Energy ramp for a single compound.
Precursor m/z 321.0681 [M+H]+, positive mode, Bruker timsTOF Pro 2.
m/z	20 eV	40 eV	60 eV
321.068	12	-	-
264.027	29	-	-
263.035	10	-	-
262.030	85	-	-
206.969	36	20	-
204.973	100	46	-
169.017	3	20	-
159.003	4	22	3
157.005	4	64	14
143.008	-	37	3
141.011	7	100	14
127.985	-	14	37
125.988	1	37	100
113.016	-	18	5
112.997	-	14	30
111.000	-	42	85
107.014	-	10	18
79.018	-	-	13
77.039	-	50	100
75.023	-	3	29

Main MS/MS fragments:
262.030 C10H13ClNO3S+; 204.973 C7H6ClO3S+; 141.011 C7H6ClO+; 113.016 C6H6Cl+; 111.000 C6H4Cl+; 77.039 C6H5+; 75.023 C6H3+
Which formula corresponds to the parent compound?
C12H17ClN2O4S
Annotated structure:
CCN(CC(=O)NC)S(=O)(=O)c1ccc(OC)c(Cl)c1
